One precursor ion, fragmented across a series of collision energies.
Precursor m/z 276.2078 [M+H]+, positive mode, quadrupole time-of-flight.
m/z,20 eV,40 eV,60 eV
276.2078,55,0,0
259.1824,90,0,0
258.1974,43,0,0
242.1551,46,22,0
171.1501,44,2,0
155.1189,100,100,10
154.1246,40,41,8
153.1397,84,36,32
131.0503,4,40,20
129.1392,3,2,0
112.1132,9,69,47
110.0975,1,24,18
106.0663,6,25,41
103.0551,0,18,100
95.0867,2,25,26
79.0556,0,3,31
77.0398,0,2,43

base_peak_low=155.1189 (C8H15N2O+); base_peak_high=103.0551 (C8H7+)
{"formula": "C16H25N3O", "smiles": "NCC1C(C)CCCN1C(=O)CC(N)c1ccccc1"}
